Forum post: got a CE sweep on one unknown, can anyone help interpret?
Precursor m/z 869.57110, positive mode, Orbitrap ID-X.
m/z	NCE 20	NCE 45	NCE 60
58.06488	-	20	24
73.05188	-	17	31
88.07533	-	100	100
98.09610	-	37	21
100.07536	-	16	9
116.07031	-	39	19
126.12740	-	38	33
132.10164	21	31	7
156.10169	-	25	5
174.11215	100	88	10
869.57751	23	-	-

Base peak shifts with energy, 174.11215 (C8H16NO3+) first, then 88.07533 (C4H10NO+) at the top of the ramp.
Ion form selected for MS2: [M+H]+. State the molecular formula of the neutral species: C46H80N2O13. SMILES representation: CCC1OC(=O)CC(O)C(C)C(OC2OC(C)C(O)C(N(C)C)C2O)C(CCN2CC(C)CC(C)C2)CC(C)C(=O)C=CC(C)=CC1COC1OC(C)C(O)C(OC)C1OC. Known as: Tilmicosin.
